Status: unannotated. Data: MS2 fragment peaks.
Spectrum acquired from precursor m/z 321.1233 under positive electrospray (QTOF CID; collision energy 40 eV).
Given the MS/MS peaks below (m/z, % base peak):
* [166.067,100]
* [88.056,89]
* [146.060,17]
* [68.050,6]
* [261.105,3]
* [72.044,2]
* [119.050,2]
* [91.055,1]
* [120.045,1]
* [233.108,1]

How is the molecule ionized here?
[M+H]+
Mass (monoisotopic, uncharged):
320.1148
Which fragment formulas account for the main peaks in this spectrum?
166.067 C9H9FNO+, 146.060 C9H8NO+, 88.056 C4H7FN+, 68.050 C4H6N+
Peak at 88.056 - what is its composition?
C4H7FN+
Identify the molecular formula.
C14H16F4N2O2
Substructures:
amide; secondary amine; benzene ring; pyrrolidine; trifluoromethyl
Tentative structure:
O=C(NCCOc1ccccc1C(F)(F)F)C1CC(F)CN1
Which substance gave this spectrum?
(2R,4S)-4-fluoro-N-{2-[2-(trifluoromethyl)phenoxy]ethyl}pyrrolidine-2-carboxamide
